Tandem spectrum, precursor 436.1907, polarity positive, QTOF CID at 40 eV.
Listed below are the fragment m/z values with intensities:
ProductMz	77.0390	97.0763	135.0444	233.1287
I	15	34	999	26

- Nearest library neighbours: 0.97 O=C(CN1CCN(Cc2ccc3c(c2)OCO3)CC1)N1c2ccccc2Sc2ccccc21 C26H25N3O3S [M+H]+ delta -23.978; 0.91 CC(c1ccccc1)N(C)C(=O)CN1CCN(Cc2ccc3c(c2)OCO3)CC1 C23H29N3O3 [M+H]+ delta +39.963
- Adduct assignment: [M+H]+
- Based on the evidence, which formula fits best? C21H29N3O5S
- Peak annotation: 135.0444 C8H7O2+, 97.0763 C5H9N2+
- Informative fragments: 135.0444 = methylenedioxybenzyl or methoxybenzoyl
- What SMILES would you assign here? O=C(CN1CCN(Cc2ccc3c(c2)OCO3)CC1)N(C1CC1)C1CCS(=O)(=O)C1
